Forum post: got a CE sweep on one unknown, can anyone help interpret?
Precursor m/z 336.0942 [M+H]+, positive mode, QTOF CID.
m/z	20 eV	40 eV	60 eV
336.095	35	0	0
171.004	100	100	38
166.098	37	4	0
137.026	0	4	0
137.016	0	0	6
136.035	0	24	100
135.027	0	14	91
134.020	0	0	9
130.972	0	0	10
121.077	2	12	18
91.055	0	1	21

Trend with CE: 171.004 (C8H8ClS+) dominant early, 136.035 (C8H8S+) dominant late.
- Determine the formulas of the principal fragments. 171.004 C8H8ClS+, 166.098 C8H12N3O+, 136.035 C8H8S+, 135.027 C8H7S+, 130.972 C5H4ClS+, 121.077 C7H9N2+
- Suggest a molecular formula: C16H18ClN3OS
- Resolved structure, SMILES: O=C(NC1CCCc2sc(Cl)cc21)C1CCc2[nH]ncc2C1
